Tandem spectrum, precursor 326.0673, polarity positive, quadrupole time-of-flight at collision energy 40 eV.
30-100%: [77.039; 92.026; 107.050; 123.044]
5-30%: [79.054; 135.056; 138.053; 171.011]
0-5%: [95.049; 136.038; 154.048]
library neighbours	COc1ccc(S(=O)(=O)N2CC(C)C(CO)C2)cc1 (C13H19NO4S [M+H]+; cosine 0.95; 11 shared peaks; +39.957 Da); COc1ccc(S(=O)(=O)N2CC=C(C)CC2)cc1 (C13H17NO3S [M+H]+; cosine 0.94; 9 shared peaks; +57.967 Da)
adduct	[M+H]+
candidate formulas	C12H14F3NO4S (+1.4 ppm), C11H13F2NO8 (-2.8 ppm), C9H15N3O8S (+6.3 ppm), C12H15ClF3N3S (-8.3 ppm); 78 CHNOPSFCl formulas within 10 ppm
formula	C12H14F3NO4S
fragments	171.011 C7H7O3S+, 107.050 C7H7O+, 92.026 C6H4O+, 79.054 C6H7+, 77.039 C6H5+
smiles	COc1ccc(S(=O)(=O)N2CCC(O)(C(F)(F)F)C2)cc1
